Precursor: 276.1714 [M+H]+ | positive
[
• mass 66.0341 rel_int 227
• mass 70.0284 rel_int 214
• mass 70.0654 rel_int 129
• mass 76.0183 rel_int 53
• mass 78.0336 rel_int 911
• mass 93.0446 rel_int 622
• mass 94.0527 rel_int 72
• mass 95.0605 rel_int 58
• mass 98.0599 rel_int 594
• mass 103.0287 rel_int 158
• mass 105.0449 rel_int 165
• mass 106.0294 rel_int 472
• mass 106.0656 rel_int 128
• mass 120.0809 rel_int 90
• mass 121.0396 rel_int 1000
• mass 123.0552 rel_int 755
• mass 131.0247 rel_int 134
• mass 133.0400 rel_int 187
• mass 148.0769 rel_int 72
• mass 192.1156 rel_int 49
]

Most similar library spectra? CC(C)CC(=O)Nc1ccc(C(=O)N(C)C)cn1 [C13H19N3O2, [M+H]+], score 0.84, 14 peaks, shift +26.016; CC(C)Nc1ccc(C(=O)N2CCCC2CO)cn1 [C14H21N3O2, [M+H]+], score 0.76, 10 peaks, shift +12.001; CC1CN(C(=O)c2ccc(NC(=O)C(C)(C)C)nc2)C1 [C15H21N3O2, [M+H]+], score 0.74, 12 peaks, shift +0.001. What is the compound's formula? C15H21N3O2. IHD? 7. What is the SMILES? CC(C)(C)C(=O)Nc1ccc(C(=O)N2CCCC2)cn1. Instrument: Bruker timsTOF Pro 2. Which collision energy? 60 eV. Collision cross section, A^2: 173.3.
